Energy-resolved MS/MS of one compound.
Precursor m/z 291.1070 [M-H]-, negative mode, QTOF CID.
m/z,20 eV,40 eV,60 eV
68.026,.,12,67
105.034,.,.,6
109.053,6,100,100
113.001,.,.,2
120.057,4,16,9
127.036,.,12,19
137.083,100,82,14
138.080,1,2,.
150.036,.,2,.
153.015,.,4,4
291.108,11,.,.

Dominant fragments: 137.083 C6H9N4-; 127.036 C7H5F2-; 120.057 C6H6N3-; 68.026 C2H2N3-
Neutral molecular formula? C14H14F2N4O
Resolved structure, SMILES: O=C(Cc1cccc(F)c1F)NC1(c2nnc[nH]2)CCC1
